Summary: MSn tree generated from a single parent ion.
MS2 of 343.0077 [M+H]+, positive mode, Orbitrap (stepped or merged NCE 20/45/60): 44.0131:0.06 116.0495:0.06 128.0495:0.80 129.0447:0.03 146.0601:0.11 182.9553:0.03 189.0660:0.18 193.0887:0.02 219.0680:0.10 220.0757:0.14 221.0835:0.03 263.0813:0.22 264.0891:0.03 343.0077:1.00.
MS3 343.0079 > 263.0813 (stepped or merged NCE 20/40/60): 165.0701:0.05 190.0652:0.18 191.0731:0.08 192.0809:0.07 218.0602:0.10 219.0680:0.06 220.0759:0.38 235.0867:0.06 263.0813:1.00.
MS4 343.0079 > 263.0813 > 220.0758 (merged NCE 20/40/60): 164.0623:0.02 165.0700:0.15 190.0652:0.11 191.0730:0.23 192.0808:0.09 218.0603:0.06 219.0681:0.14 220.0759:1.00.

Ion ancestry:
C16H12BrN2O2+ -(BrH)-> C16H11N2O2+ -(CHNO)-> C15H10NO+
Question: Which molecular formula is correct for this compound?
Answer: C16H11BrN2O2
Question: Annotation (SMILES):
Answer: NC(=O)c1cc(Oc2ccc(Br)cc2)nc2ccccc12
